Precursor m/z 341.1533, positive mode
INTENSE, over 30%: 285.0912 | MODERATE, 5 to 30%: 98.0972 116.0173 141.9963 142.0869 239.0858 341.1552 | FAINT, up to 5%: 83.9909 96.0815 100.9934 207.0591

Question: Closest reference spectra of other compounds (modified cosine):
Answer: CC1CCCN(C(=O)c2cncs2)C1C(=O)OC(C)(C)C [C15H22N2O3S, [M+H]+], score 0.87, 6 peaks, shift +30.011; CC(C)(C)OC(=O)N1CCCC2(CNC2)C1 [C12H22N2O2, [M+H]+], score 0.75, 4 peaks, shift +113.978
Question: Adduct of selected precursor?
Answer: [M+H]+
Question: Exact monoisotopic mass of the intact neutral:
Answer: 340.1457
Question: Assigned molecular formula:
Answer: C16H24N2O4S
Question: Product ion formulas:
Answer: 285.0912 C12H17N2O4S+, 141.9963 C5H4NO2S+, 116.0173 C4H6NOS+
Question: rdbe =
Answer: 6
Question: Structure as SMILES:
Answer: COc1cc(C(=O)N2CCCC(C)C2C(=O)OC(C)(C)C)sn1
Question: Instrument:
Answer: Bruker timsTOF Pro 2
Question: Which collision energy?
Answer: 20/40/60 eV combined
Question: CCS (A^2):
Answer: 264.6
